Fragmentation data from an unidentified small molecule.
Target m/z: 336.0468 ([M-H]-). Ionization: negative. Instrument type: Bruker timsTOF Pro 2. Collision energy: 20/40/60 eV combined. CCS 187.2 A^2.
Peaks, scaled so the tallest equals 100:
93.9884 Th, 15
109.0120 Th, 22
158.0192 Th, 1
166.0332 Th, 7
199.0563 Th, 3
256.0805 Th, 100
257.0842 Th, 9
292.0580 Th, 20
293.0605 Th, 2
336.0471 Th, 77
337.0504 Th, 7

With [M-H]- as the ion type, we get M = 336.0468 + 1.0073 = 337.0541.
Taking C16H16ClNO3S from the 97 candidates at 10 ppm (+0.4 ppm error, RDBE 9).
Fragment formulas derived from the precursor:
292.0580 C15H15ClNOS-, loss of carbon dioxide (CO2)
256.0805 C15H14NOS-, loss of CHClO2
166.0332 C8H8NOS-, loss of C8H7ClO2
109.0120 C6H5S-, loss of C10H10ClNO3
93.9884 C5H2S-, loss of C11H13ClNO3
Pretty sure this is CN(Cc1ccc(C(=O)O)cc1)C(=O)CCc1ccc(Cl)s1 - formula checks out as C16H16ClNO3S.
